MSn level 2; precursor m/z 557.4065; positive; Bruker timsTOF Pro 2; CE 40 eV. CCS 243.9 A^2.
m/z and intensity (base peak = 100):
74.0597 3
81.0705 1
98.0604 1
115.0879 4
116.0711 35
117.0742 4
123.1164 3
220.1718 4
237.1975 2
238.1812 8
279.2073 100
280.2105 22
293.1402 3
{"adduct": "[2M+H]+", "neutral_mass": "278.1994", "formula": "C16H26N2O2", "groups": "amide", "smiles": "C1C(NC(=O)CC(C2CCC2)C2CCC2)CN1C(C)=O", "name": "N-(1-acetylazetidin-3-yl)-3,3-dicyclobutylpropanamide"}
